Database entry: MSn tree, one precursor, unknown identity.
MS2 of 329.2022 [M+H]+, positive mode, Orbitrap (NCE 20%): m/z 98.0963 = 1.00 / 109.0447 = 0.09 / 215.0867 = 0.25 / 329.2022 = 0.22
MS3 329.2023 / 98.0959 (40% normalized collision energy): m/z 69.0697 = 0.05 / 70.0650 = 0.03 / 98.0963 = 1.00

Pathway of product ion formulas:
C20H26FN2O+, minus C14H14FNO gives C6H12N+
formula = C20H25FN2O
smiles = Fc1ccccc1COc1ccccc1CNCC1CCNCC1
